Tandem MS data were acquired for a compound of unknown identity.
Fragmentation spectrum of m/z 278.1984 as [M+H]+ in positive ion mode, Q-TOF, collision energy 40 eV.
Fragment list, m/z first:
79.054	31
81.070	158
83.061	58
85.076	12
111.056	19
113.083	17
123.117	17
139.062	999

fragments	139.062 C5H7N4O+; 83.061 C4H7N2+; 81.070 C6H9+; 79.054 C6H7+
formula	C14H23N5O
groups	urea
name	3-(2-cyclohexylcyclopropyl)-1-(1,5-dimethyl-1H-1,2,3-triazol-4-yl)urea
smiles	Cc1c(NC(=O)NC2CC2C2CCCCC2)nnn1C
